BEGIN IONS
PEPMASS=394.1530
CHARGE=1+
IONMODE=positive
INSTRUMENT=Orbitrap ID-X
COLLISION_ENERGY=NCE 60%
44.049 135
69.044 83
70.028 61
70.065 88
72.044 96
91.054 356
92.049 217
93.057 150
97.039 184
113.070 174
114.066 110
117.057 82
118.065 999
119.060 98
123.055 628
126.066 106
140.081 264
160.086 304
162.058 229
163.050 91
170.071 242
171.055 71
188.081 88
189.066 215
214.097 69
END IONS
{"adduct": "[M+H]+", "formula": "C17H23N5O4S", "smiles": "CC1N=C(C(=O)NCCN2CCS(=O)(=O)CC2)NN(c2ccccc2)C1=O"}
